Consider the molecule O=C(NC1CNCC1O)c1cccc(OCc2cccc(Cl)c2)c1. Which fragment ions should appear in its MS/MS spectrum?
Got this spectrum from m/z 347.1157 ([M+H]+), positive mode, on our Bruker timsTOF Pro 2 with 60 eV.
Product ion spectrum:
strong (>30%): 125.0156 [C7H6Cl+]
medium (5-30%): 89.0393 [C7H5+] 152.0625 [C12H8+] 153.0702 [C12H9+] 154.0775 [C12H10+] 181.0654 [C13H9O+]
weak (<5%): 99.0004 182.0723 199.0313 [C13H8Cl+]
Ion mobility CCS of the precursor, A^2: 183.3
